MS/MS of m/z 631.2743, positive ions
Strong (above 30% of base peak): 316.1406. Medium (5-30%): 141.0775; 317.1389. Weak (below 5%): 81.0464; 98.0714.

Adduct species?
[2M+H]+
Determine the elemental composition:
C15H17N5O3
Assign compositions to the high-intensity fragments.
316.1406 C15H18N5O3+; 141.0775 C5H9N4O+; 98.0714 C4H8N3+
What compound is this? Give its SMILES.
c1(C(C)NC(=O)NCc2cc[nH]n2)ccc2c(c1)NC(=O)CO2
Instrument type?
Bruker timsTOF Pro 2
Collision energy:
20 eV
Collision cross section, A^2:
219.8
